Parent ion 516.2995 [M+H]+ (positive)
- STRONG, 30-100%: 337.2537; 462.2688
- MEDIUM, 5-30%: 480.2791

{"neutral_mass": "515.2917", "candidate_formulas": "C26H45NO7S (+1.1 ppm), C28H42N3O4P (+1.8 ppm), C25H46N3O4PS (-4.7 ppm), C21H39FN9O3P (+4.8 ppm); 71 CHNOPSFCl formulas within 5 ppm", "formula": "C26H45NO7S", "class": "Steroids and steroid derivatives", "smiles": "CC(CCC(=O)NCCS(=O)(=O)O)C1CCC2C3C(O)CC4CC(O)CCC4(C)C3CC(O)C12C", "reported_from": "Homo sapiens", "instrument": "Orbitrap ID-X", "collision_energy": "NCE 15"}
